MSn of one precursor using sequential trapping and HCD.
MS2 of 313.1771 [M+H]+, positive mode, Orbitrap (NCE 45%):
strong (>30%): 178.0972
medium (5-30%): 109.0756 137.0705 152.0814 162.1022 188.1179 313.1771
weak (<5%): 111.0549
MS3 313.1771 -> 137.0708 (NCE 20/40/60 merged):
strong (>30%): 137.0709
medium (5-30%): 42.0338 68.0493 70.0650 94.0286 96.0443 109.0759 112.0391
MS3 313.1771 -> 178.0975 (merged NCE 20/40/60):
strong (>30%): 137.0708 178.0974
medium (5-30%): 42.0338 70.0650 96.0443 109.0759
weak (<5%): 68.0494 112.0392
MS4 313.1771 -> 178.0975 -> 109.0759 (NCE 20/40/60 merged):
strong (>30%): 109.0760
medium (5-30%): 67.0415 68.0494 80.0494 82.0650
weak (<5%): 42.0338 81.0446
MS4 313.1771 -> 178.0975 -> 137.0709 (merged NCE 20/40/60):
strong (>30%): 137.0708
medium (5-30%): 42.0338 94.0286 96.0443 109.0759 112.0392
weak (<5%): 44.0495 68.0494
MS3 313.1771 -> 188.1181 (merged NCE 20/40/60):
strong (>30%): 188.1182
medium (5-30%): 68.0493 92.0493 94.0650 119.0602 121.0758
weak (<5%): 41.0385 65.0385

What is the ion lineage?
C16H21N6O+ -(C9H12N4)-> C7H9N2O+
C16H21N6O+ -(C7H9N3)-> C9H12N3O+ -(C2H3N)-> C7H9N2O+
C16H21N6O+ -(C5H7N3O)-> C11H14N3+
formula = C16H20N6O
smiles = COc1cc(N2CCN(c3ccnc(C4CC4)n3)CC2)ncn1
